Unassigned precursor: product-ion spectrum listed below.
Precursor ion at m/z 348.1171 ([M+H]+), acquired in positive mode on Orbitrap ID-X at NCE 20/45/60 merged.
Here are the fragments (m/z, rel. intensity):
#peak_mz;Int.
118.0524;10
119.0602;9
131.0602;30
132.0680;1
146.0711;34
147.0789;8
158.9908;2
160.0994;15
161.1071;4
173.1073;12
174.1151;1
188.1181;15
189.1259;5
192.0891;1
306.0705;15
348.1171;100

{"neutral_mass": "347.1104", "precursor_ion": "C17H19FN3O2S+", "formula": "C17H18FN3O2S", "groups": "sulfonamide; benzene ring; imidazole; aryl fluoride", "name": "4-FLUORO-N-[(1-PROPYL-1H-1,3-BENZODIAZOL-5-YL)METHYL]BENZENE-1-SULFONAMIDE", "smiles": "CCCn1cnc2cc(CNS(=O)(=O)c3ccc(F)cc3)ccc21"}
